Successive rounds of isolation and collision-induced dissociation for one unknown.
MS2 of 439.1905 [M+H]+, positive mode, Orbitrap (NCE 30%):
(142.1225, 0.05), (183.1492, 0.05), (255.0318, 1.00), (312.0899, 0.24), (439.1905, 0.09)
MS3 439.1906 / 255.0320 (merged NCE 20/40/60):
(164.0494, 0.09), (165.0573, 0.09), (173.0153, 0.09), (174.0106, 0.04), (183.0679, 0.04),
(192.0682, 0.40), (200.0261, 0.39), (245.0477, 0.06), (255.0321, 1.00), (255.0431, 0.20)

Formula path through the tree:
C24H28ClN4O2+, minus C10H20N2O gives C14H8ClN2O+
Formula: C24H27ClN4O2
Smiles: O=C(c1ccc2ncn(-c3ccc(Cl)cc3)c2c1)N1CCCN(CC2CCCO2)CC1
